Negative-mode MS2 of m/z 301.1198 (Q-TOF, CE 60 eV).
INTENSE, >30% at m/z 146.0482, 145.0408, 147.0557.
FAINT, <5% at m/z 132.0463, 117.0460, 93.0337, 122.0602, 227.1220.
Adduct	[M-H]-
Formula	C16H18N2O4
Groups	carboxylic acid, benzene ring, pyrrolidine
Smiles	Cc1ccc2oc(N3CC4COCCC4(C(=O)O)C3)nc2c1
